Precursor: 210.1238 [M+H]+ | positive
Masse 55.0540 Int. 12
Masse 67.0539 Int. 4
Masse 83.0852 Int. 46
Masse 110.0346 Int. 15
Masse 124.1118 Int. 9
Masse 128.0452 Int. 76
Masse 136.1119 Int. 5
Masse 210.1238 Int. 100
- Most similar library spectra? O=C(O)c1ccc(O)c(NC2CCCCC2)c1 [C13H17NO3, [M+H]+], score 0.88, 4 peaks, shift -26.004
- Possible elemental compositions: C10H15N3O2 (+0.5 ppm), C5H16ClN7 (+4.6 ppm)
- What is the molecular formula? C10H15N3O2
- Write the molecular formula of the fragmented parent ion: C10H16N3O2+
- Which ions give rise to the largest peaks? 128.0452 C4H6N3O2+, 110.0346 C4H4N3O+, 83.0852 C6H11+
- Translate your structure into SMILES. Cc1c(C(=O)O)nnn1CC1CCCC1
- Instrument: Orbitrap ID-X
- CE: NCE 20%
